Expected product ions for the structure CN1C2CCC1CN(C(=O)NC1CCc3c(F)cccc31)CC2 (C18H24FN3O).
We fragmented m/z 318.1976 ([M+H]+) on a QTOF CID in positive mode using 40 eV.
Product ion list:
HIGH (above 30% of base peak): [135.061 [C9H8F+] 167.119 [C9H15N2O+]]
MID (5-30%): [98.096 [C6H12N+] 99.055 [C4H7N2O+] 111.056 [C5H7N2O+] 113.071 [C5H9N2O+] 113.108 [C6H13N2+] 115.054 [C9H7+] 125.071 [C6H9N2O+] 141.139 [C8H17N2+]]
LOW (below 5%): [81.070 [C6H9+] 96.080 [C6H10N+] 109.044 [C7H6F+] 110.097 [C7H12N+] 133.045 [C9H6F+] 139.124 [C8H15N2+] 152.095 [C8H12N2O+] 184.145 [C9H18N3O+]]
